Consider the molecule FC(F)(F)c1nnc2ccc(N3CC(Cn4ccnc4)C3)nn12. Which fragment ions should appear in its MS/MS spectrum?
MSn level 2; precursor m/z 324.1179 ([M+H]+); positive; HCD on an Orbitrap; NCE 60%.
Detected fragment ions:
|Peak|m/z|Rel. Int.|annotation|
|---:|---:|---:|---:|
|1|236.0744|22|C10H8F2N5+|
|2|196.0428|74|C7H4F2N5+|
|3|141.0258|12||
|4|109.0759|100|C6H9N2+|
|5|81.0446|23|C4H5N2+|
|6|69.0446|20|C3H5N2+|
|7|68.0493|17|C4H6N+|
|8|41.0386|22|C3H5+|
